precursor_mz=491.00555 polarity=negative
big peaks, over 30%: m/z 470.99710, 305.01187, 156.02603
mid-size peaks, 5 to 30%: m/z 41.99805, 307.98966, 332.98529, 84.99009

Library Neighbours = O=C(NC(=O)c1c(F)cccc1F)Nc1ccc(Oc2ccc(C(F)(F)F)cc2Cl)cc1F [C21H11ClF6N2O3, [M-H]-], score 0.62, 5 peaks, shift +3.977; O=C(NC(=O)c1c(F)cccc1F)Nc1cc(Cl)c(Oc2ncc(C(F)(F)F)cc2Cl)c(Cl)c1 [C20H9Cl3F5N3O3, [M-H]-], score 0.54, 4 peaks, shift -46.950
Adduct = [M-H]-
Formula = C17H9ClF8N2O4
Precursor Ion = C17H8ClF8N2O4-
Rdbe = 10
Groups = amide; imide; urea; benzene ring; trifluoromethyl; aryl fluoride; aryl chloride
Smiles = O=C(NC(=O)c1c(F)cccc1F)Nc1ccc(OC(F)(F)C(F)OC(F)(F)F)c(Cl)c1
Name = Novaluron
Instrument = Orbitrap ID-X
Collision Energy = NCE 20
